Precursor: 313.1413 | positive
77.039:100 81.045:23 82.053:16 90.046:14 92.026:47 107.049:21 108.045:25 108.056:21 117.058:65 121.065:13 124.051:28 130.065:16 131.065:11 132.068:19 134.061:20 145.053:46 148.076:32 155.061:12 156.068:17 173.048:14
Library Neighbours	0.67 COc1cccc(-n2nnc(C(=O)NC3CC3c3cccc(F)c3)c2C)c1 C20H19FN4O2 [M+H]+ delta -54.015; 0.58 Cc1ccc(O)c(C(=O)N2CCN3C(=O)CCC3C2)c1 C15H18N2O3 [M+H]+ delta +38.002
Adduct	[M+H]+
Formula	C15H16N6O2
Fragments	124.051 C5H6N3O+, 108.056 C5H6N3+, 107.049 C7H7O+, 92.026 C4H2N3+, 90.046 C7H6+, 82.053 C4H6N2+, 81.045 C4H5N2+, 77.039 C6H5+
Smiles	COc1ccc(-n2nnc(C(=O)Nc3cnn(C)c3)c2C)cc1
Instrument	Bruker timsTOF Pro 2
Collision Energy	60 eV
Ccs	184.1
